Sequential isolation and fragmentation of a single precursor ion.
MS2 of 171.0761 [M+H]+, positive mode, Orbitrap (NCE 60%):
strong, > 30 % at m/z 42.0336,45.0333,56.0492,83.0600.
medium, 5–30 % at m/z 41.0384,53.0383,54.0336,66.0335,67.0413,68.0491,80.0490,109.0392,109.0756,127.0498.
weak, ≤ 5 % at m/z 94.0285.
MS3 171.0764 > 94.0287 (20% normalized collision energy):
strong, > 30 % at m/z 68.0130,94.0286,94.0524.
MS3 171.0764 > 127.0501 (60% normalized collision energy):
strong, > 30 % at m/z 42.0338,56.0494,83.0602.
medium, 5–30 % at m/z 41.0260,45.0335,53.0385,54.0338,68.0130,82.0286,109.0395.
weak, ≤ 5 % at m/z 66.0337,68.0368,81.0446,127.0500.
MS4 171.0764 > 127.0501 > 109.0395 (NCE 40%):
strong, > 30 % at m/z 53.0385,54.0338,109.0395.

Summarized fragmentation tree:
C7H11N2O3+ -(C2H7NO2)-> C5H4NO+
C7H11N2O3+ -(C2H4O)-> C5H7N2O2+ -(H2O)-> C5H5N2O+
Identify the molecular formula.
C7H10N2O3
Write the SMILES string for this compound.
Cc1c(C(=O)O)cnn1CCO
